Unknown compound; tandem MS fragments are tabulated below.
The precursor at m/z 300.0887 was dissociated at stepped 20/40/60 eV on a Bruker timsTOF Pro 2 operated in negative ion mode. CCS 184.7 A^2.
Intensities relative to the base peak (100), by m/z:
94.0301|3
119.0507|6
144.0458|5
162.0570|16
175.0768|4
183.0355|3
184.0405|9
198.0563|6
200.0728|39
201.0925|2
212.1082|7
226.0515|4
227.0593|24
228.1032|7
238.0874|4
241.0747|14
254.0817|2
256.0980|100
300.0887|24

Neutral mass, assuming [M-H]-: 300.0887 + 1.0073 = 301.0960 Da.
A 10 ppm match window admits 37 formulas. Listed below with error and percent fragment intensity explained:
C9H15N7O3S +0.9 ppm, 96%
C16H15NO5 +3.2 ppm, 99%
C11H16ClN5O3 +6.0 ppm, 92%
C10H16N5O4P +6.6 ppm, 99%
C9H12FN7O4 +8.3 ppm, 98%
Rather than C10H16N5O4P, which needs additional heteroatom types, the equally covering C16H15NO5 is selected (+3.2 ppm, RDBE 10).
Interpretation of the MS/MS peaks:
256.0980 C15H14NO3-, loss of carbon dioxide (CO2)
241.0747 C14H11NO3-, loss of C2H3O2
228.1032 C14H14NO2-, loss of C2O3
227.0593 C13H9NO3-, loss of C3H5O2
212.1082 C14H14NO-, loss of C2O4
200.0728 C12H10NO2-, loss of C4H4O3
162.0570 C9H8NO2-, loss of C7H6O3
Candidate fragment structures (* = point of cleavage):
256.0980 *c1cc(CNC(=O)c2ccc3c(c2)CCO3)oc1C
241.0747 *c1cc(CNC(=O)c2ccc3c(c2)CCO3)oc1*
162.0570 *NC(=O)c1ccc2c(c1)CCO2
The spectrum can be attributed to 5-{[(2,3-dihydro-1-benzofuran-5-yl)formamido]methyl}-2-methylfuran-3-carboxylic acid, C16H15NO5, Cc1oc(CNC(=O)c2ccc3c(c2)CCO3)cc1C(=O)O.
